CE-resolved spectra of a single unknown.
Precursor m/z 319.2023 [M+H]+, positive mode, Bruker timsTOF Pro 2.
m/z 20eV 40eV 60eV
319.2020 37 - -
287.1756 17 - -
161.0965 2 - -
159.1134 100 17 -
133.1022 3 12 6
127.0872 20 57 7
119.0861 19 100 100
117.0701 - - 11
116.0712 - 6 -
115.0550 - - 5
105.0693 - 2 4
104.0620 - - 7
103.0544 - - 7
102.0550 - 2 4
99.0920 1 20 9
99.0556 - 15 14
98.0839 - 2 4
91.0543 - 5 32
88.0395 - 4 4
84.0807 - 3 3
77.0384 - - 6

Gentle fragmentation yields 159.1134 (C7H15N2O2+) as the main ion, while stronger fragmentation makes 119.0861 (C9H11+) the main ion.
List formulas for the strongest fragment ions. 287.1756 C17H23N2O2+, 159.1134 C7H15N2O2+, 133.1022 C10H13+, 127.0872 C6H11N2O+, 119.0861 C9H11+, 117.0701 C9H9+, 99.0920 C5H11N2+, 99.0556 C4H7N2O+. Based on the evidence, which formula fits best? C18H26N2O3. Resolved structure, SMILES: COC(=O)N1CCCN(C(=O)CCc2ccc(C)cc2C)CC1. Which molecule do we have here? methyl 4-[3-(2,4-dimethylphenyl)propanoyl]-1,4-diazepane-1-carboxylate.
